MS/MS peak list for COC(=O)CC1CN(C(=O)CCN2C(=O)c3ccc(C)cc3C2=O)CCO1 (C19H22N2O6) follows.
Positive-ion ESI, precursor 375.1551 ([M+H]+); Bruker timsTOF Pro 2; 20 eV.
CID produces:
216.066 100
375.155 41
174.055 34
160.097 10
